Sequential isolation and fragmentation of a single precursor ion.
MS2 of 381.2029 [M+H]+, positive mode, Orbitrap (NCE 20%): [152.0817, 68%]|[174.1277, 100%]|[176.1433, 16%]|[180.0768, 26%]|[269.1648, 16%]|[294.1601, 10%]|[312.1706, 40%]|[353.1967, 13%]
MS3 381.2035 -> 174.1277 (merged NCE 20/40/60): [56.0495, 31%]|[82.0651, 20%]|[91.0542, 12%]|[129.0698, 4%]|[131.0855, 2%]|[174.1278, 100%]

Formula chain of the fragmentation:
C20H25N6O2+ -(C8H9N5O2)-> C12H16N+
Formula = C20H24N6O2
Smiles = Cc1nnc(Cn2nnc(C(=O)N3CCC(Cc4ccccc4)CC3)c2C)o1
